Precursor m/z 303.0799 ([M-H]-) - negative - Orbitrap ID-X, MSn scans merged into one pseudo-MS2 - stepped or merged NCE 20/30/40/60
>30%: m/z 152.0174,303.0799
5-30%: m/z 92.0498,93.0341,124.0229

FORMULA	C15H16N2O3S
FRAGMENTS	152.0174 C7H6NOS-; 124.0229 C6H6NS-; 93.0341 C6H5O-
SMILES	Cc1sc(NC(=O)COc2ccccc2)c(C(N)=O)c1C
